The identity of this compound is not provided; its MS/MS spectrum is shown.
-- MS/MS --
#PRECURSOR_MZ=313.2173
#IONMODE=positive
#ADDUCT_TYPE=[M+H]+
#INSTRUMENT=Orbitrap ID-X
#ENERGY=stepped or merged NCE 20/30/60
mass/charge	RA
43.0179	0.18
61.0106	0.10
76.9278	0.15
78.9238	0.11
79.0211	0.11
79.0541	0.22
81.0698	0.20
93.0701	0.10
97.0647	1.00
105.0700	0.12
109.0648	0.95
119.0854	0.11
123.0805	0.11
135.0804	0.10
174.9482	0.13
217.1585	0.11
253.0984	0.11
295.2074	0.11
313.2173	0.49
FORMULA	C21H28O2
SMILES	CC(=O)C1=CCC2C3CCC4=CC(=O)CCC4(C)C3CCC12C
NAME	16-Dehydroprogesterone
